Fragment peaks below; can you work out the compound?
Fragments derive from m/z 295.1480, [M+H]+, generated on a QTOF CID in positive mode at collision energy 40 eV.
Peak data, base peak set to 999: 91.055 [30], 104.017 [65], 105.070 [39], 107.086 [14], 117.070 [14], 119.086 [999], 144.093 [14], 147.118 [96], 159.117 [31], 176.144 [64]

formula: C15H22N2O2S
smiles: Cc1cc(C)cc(CC(C)NC(=O)CSCC(N)=O)c1
